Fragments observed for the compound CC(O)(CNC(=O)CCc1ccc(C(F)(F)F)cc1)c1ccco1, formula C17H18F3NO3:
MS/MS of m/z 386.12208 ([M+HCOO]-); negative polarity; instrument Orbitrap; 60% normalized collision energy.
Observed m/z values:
[41.99824=25 CNO-, 44.99794=1000, 61.98815=184, 70.02962=41 C3H4NO-, 72.04538=35 C3H6NO-, 98.02473=36 C4H4NO2-, 159.04272=32 C8H6F3-, 171.04315=45 C9H6F3-, 179.03172=29 C10H5F2O-, 199.03809=79 C10H6F3O-, 213.05272=23 C11H8F3O-, 272.09097=87 C13H13F3NO2-]
